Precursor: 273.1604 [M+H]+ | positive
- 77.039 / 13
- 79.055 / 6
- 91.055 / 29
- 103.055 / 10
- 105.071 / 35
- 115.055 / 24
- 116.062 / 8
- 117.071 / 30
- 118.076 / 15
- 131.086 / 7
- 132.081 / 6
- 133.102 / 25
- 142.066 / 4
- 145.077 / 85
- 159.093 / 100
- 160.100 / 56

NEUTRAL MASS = 272.1525
CANDIDATE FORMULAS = C13H21FN2O3 (-1.8 ppm), C16H20N2O2 (+2.4 ppm), C14H25O3P (-3.7 ppm), C11H20F4N2O (+7.2 ppm), C9H17FN8O (+8.0 ppm); 13 CHNOPSFCl formulas within 10 ppm
FORMULA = C16H20N2O2
PRECURSOR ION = C16H21N2O2+
DIAGNOSTIC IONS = 91.055 = benzyl/tropylium, 77.039 = phenyl
SMILES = Cc1cc(C)cc(C)c1Cc1noc(C2CCCO2)n1
INSTRUMENT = Bruker timsTOF Pro 2
COLLISION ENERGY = 60 eV
CCS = 162.2
